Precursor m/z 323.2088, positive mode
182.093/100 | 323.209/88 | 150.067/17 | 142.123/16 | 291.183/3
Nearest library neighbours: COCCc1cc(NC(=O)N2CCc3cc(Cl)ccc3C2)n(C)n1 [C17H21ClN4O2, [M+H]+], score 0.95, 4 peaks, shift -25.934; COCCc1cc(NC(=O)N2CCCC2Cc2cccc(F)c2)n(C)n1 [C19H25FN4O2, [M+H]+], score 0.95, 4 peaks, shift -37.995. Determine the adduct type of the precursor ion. [M+H]+. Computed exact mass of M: 322.2005. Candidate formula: C16H26N4O3. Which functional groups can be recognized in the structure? methoxy; urea; pyrazole. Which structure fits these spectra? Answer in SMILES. COCCc1cc(NC(=O)N2CCOCC3(CCC3)C2)n(C)n1. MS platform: Bruker timsTOF Pro 2. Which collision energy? 20 eV. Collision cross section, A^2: 181.8.
